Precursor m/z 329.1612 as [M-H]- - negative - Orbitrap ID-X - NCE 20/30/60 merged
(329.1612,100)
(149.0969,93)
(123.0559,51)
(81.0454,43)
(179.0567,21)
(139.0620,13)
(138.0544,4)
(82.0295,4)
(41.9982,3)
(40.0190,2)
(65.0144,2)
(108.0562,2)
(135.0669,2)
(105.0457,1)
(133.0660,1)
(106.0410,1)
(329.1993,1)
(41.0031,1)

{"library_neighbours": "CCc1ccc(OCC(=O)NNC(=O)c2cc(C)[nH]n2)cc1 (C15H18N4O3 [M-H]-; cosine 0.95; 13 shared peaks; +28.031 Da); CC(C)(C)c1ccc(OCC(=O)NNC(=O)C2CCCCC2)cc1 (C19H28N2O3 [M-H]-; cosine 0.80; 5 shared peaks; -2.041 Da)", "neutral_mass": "330.1692", "candidate_formulas": "C11H23N8O2P (+1.0 ppm), C17H22N4O3 (-2.2 ppm), C10H27FN6OS2 (+3.9 ppm), C10H22N10OS (-4.2 ppm); 21 CHNOPSFCl formulas within 5 ppm", "formula": "C17H22N4O3", "fragments": "179.0567 C7H7N4O2-, 149.0969 C10H13O-, 139.0620 C5H7N4O-, 138.0544 C5H6N4O-, 81.0454 C4H5N2-", "smiles": "Cc1ccc(C(C)C)c(OCC(=O)NNC(=O)c2cc(C)[nH]n2)c1"}
